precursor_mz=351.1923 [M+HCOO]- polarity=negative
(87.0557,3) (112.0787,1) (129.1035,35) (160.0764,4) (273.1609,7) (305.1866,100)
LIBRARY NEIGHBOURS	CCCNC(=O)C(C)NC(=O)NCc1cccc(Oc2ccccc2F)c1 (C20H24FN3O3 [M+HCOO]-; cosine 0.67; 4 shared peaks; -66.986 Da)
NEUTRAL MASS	306.1943
CANDIDATE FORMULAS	C17H26N2O3 (-0.8 ppm), C12H27ClN6O (+2.0 ppm), C11H27N6O2P (+2.6 ppm), C13H22N8O (+8.0 ppm), C15H23FN6 (-8.9 ppm); 15 CHNOPSFCl formulas within 10 ppm
FORMULA	C17H26N2O3
SMILES	COc1ccccc1C(C)CC(=O)NC(C)C(=O)NC(C)C
NAME	3-(2-methoxyphenyl)-N-{1-[(propan-2-yl)carbamoyl]ethyl}butanamide
INSTRUMENT	Bruker timsTOF Pro 2
COLLISION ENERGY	20/40/60 eV combined
CCS	184.5
